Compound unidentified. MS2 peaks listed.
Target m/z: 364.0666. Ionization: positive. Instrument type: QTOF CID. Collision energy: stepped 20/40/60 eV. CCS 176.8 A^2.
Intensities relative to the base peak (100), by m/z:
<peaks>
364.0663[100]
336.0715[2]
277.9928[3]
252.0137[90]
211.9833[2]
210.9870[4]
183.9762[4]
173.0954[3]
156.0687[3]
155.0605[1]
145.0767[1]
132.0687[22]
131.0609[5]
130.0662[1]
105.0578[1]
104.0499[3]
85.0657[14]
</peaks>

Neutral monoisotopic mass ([M+H]+): 364.0666 - 1.0073 = 363.0593 Da
Allowing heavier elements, C16H18BrN3O2 fits at +3.0 ppm (RDBE 9).
Identify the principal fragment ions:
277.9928 C11H9BrN3O+, loss of C5H10O
252.0137 C10H11BrN3+, loss of C6H8O2
156.0687 C10H8N2+, loss of C6H11BrNO2
85.0657 C5H9O+, loss of C11H10BrN3O
Compound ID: N-[1-(3-bromophenyl)-3-methyl-1H-pyrazol-5-yl]-2-methyloxolane-2-carboxamide; molecular formula C16H18BrN3O2; SMILES Cc1cc(NC(=O)C2(C)CCCO2)n(-c2cccc(Br)c2)n1
